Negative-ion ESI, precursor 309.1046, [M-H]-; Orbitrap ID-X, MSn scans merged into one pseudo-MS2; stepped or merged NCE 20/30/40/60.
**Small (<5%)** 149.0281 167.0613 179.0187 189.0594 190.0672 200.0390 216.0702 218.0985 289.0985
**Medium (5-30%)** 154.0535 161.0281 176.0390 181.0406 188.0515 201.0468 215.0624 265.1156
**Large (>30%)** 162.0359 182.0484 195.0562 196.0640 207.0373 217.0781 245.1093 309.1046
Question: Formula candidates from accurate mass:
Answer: C10H17ClF2N6O (-0.5 ppm), C10H19FN4O4S (+2.5 ppm), C12H21Cl2FN4 (-2.8 ppm), C15H16F2N2O3 (-3.3 ppm); 24 CHNOPSFCl formulas within 5 ppm
Question: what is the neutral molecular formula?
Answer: C15H16F2N2O3
Question: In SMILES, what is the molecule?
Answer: CCCNc1c(F)cc2c(=O)c(C(=O)O)cn(CC)c2c1F
